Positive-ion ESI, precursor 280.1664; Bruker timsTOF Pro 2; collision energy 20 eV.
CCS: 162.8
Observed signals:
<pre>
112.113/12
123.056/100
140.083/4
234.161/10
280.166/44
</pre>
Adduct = [M+H]+
Precursor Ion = C14H22N3O3+
Formula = C14H21N3O3
Groups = carboxylic acid; amide; pyrazole
Smiles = Cc1c(C(=O)NC2(C(=O)O)CCCCCC2)cnn1C
Name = 1-(1,5-dimethyl-1H-pyrazole-4-amido)cycloheptane-1-carboxylic acid
